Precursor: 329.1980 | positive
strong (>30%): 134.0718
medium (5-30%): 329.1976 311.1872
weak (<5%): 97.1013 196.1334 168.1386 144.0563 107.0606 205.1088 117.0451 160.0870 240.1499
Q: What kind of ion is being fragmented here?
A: [M+H]+
Q: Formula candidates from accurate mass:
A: C15H25FN4O3 (-1.1 ppm), C18H24N4O2 (+2.4 ppm), C10H28N6O4S (+4.4 ppm), C15H30F2O3S (+7.2 ppm); 30 CHNOPSFCl formulas within 10 ppm
Q: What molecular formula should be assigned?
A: C18H24N4O2
Q: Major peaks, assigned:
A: 311.1872 C18H23N4O+; 196.1334 C11H18NO2+; 134.0718 C7H8N3+; 97.1013 C7H13+
Q: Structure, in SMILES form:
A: CC(NC(=O)CC1CCCCC1)C(=O)Nc1cccc2[nH]cnc12
Q: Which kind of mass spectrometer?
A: Bruker timsTOF Pro 2
Q: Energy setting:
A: 20/40/60 eV combined
Q: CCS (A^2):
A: 185.8
